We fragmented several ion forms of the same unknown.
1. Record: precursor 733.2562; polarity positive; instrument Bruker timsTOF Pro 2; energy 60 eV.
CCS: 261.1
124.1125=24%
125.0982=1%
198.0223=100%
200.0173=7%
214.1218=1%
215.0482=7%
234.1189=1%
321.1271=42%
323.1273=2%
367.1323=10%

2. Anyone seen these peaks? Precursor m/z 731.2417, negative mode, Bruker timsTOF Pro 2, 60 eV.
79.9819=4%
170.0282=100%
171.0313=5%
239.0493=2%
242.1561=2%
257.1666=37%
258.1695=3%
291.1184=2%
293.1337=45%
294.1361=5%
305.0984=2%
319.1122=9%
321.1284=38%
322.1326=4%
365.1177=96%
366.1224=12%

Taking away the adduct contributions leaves 366.1245 from 733.2562 as [2M+H]+, 366.1245 from 731.2417 as [2M-H]-.
1. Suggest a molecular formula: C17H22N2O5S
2. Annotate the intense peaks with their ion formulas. from the [2M+H]+ precursor, 367.1323 C17H23N2O5S+; 215.0482 C8H11N2O3S+; 198.0223 C8H8NO3S+; 124.1125 C8H14N+
3. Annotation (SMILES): Cc1cc(C(=O)N2C(C(=O)O)CC3CCCCC32)ccc1S(N)(=O)=O
